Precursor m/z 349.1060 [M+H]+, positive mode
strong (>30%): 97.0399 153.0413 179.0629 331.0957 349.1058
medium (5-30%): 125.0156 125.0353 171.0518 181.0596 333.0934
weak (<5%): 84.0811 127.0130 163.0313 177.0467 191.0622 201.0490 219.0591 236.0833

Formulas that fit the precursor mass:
C16H17ClN4O3 (-0.6 ppm), C13H26ClFO3S2 (-2.5 ppm), C9H17ClN10OS (-2.5 ppm); 104 CHNOPSFCl formulas within 10 ppm
Top-ranked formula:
C16H17ClN4O3
Can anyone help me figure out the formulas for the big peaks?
331.0957 C16H16ClN4O2+; 179.0629 C11H12Cl+; 153.0413 C5H5N4O2+
Which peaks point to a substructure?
125.0156 = chlorobenzyl
SMILES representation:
O=C(Cn1cc(C(=O)O)nn1)NC1(c2cccc(Cl)c2)CCCC1
Instrument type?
Bruker timsTOF Pro 2
Which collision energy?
20 eV
Collision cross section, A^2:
183.0
